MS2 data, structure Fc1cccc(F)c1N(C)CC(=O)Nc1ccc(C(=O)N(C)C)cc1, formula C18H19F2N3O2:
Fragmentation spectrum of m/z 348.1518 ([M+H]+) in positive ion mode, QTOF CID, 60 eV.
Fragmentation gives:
Strong at m/z 156.063 [C8H8F2N+].
Medium at m/z 109.045 [C7H6F+] / 120.045 [C7H6NO+] / 127.036 [C7H5F2+] / 128.031 [C6H4F2N+] / 132.045 [C8H6NO+] / 140.031 [C7H4F2N+] / 141.039 [C7H5F2N+].
Collision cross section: 187.1
